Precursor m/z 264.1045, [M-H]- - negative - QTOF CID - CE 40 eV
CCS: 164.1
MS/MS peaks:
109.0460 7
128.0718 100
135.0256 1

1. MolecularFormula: C14H16FNO3
2. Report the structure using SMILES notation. CC1(C(=O)O)CCN(C(=O)Cc2ccc(F)cc2)C1
